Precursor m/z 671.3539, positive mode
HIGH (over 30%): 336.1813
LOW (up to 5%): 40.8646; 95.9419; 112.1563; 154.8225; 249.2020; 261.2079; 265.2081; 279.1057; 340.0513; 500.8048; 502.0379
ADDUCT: [2M+H]+
NEUTRAL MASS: 335.1746
FORMULA: C19H21N5O
INSTRUMENT: Bruker timsTOF Pro 2
COLLISION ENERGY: stepped 20/40/60 eV
CCS: 233.3
